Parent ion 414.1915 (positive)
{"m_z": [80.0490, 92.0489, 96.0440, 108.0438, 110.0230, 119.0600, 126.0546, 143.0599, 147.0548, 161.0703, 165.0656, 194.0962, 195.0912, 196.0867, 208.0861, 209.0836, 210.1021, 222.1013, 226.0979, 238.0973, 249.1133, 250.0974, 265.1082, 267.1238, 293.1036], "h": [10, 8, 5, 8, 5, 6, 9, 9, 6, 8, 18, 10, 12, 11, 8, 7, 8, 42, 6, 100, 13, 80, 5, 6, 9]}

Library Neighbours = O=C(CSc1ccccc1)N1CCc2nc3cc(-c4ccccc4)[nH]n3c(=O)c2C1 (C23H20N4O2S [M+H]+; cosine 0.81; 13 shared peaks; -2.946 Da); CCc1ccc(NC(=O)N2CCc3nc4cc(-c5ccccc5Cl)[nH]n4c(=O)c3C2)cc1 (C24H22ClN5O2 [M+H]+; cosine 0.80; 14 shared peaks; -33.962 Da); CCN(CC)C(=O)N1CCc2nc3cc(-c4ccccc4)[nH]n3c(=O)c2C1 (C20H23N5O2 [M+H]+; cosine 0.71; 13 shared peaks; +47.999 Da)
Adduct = [M+H]+
Formula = C24H23N5O2
Fragments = 250.0974 C15H12N3O+, 238.0973 C14H12N3O+, 222.1013 C14H12N3+
Smiles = CCc1cccc(NC(=O)N2CCc3nc4cc(-c5ccccc5)[nH]n4c(=O)c3C2)c1
Instrument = Orbitrap ID-X
Collision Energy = NCE 60%
